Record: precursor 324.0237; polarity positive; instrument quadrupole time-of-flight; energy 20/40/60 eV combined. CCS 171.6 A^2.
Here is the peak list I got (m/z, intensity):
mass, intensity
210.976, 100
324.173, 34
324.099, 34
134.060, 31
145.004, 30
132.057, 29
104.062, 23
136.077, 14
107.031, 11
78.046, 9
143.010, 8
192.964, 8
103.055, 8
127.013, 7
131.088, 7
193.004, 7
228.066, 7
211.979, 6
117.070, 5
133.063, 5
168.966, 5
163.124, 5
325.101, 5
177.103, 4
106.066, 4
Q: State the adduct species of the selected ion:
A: [M+H-NH3]+
Q: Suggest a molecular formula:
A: C14H17BrN2O3
Q: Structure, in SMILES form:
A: CCc1ccc(Br)cc1C(=O)NC1(C(N)=O)CCOC1
Q: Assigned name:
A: 3-(5-bromo-2-ethylbenzamido)oxolane-3-carboxamide
